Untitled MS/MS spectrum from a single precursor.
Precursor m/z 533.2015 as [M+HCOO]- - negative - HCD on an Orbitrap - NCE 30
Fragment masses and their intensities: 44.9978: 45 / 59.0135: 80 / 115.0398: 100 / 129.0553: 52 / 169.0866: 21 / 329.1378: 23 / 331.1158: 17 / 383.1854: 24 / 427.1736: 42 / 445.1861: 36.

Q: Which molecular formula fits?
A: C26H32O9
Q: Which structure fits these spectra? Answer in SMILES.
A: CC1(C)OC(=O)CC(O)C2(C)C1CC(=O)C1(C)C2C(O)CC2(C)C(c3ccoc3)OC(=O)C3OC321
